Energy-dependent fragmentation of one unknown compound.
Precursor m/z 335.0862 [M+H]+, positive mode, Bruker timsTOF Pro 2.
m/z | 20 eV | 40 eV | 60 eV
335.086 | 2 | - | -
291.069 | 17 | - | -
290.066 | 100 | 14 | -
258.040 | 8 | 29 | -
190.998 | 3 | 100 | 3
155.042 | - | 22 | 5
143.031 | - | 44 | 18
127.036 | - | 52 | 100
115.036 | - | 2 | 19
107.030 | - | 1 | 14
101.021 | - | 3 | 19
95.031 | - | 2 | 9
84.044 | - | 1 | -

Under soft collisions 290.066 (C12H14F2NO3S+) leads; under hard collisions 127.036 (C7H5F2+) leads.
Fragments: 290.066 C12H14F2NO3S+, 258.040 C11H10F2NO2S+, 190.998 C7H5F2O2S+, 127.036 C7H5F2+, 115.036 C6H5F2+, 107.030 C7H4F+
Formula: C13H16F2N2O4S
Name: (2S,4S)-1-(2,5-difluoro-4-methylbenzenesulfonyl)-4-methoxypyrrolidine-2-carboxamide
Smiles: COC1CC(C(N)=O)N(S(=O)(=O)c2cc(F)c(C)cc2F)C1
